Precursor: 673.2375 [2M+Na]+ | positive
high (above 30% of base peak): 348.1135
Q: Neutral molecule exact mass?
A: 325.1238
Q: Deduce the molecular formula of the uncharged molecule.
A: C15H17F2N3O3
Q: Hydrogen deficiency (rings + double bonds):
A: 8
Q: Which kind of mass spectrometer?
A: Bruker timsTOF Pro 2
Q: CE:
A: 40 eV
Q: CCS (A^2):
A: 236.1
